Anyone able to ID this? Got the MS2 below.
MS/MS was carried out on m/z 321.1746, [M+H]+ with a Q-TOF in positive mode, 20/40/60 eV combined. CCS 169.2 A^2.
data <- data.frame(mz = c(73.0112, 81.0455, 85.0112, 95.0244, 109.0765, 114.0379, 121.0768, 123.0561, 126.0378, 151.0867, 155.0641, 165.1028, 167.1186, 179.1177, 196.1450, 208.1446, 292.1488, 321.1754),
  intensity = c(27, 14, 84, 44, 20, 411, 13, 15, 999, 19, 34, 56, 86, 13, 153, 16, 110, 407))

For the [M+H]+ case the neutral comes to 321.1746 - 1.0073 = 320.1673 Da.
Of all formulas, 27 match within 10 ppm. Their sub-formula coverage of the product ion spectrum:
C16H24N4OS +0.8 ppm, 99%
C13H25FN4O2S -2.8 ppm, 94%
C13H28N4OS2 -9.8 ppm, 86%
Best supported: C16H24N4OS, mass error +0.8 ppm, RDBE 7.
Top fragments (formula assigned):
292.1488 C15H22N3OS+, loss of CH3N
196.1450 C10H18N3O+, loss of C6H7NS
167.1186 C9H15N2O+, loss of C7H10N2S
165.1028 C9H13N2O+, loss of C7H12N2S
155.0641 C7H11N2S+, loss of C9H14N2O
126.0378 C6H8NS+, loss of C10H17N3O
114.0379 C5H8NS+, loss of C11H17N3O
95.0244 C4H3N2O+, loss of C12H22N2S
These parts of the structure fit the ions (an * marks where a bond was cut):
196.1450 *NCC1CCOC1c1ccnn1CC
167.1186 *C1CCOC1c1ccnn1CC
165.1028 *C1CCOC1c1ccnn1CC
155.0641 *CNCc1sc(C)nc1C
Result: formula C16H24N4OS, SMILES c1(C2OCCC2CNCc2sc(C)nc2C)ccnn1CC
